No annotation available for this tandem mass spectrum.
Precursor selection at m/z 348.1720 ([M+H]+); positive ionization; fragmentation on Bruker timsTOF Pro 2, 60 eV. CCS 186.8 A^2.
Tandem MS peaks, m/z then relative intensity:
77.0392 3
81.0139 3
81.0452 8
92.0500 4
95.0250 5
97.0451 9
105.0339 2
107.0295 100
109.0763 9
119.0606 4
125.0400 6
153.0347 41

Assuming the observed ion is [M+H]+, M is 348.1720 - 1.0073 = 347.1647 Da.
Accurate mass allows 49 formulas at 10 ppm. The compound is C18H22FN3O3 (+0.6 ppm, 9 rings plus double bonds).
What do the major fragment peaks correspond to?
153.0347 C8H6FO2+, loss of C10H17N3O
125.0400 C7H6FO+, loss of C11H17N3O2
119.0606 C7H7N2+, loss of C11H16FNO3
109.0763 C6H9N2+, loss of C12H14FNO3
107.0295 C7H4F+, loss of C11H19N3O3
97.0451 C6H6F+, loss of C12H17N3O3
81.0452 C4H5N2+, loss of C14H18FNO3
Portions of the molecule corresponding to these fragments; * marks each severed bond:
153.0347 *C(=O)c1ccc(CO)c(F)c1
125.0400 *c1ccc(CO)c(F)c1
119.0606 *C(*)c1ccnn1C(C)C
109.0763 *c1ccnn1C(C)C
Formula C18H22FN3O3 - structure CC(C)n1nccc1C1OCCC1NC(=O)c1ccc(CO)c(F)c1.
